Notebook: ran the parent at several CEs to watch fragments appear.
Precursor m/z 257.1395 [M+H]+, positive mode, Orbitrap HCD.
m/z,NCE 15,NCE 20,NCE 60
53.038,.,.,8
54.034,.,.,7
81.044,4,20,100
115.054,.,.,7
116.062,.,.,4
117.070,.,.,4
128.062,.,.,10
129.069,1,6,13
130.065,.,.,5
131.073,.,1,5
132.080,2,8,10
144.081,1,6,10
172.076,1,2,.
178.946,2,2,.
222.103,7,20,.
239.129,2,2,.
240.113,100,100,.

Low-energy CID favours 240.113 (C14H14N3O+), whereas high-energy CID favours 81.044 (C4H5N2+).
{"fragments": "240.113 C14H14N3O+; 222.103 C14H12N3+; 132.080 C9H10N+; 81.044 C4H5N2+", "formula": "C14H16N4O", "smiles": "NC1c2ccccc2CC1NC(=O)Cn1cccn1", "name": "N-[(1R,2R)-1-amino-2,3-dihydro-1H-inden-2-yl]-2-(1H-pyrazol-1-yl)acetamide"}
